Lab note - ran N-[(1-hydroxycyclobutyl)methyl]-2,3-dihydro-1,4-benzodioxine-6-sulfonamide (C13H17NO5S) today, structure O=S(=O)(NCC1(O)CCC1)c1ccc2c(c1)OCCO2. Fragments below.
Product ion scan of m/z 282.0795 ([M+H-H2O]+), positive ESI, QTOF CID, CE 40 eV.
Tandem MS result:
(77.039 3) [C6H5+]
(79.019 3) [C5H3O+]
(107.014 87) [C6H3O2+]
(135.045 100) [C8H7O2+]
(151.040 9)
